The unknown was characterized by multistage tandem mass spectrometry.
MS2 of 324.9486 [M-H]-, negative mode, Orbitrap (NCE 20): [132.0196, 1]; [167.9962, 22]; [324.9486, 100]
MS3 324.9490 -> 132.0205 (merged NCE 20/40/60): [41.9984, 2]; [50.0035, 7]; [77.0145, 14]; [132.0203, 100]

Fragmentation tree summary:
C11H7BrClN4O- -(C5H5BrClN)-> C6H2N3O-
Which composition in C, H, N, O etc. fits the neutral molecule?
C11H8BrClN4O
Translate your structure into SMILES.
O=C(NNc1cccc(Cl)n1)c1cncc(Br)c1
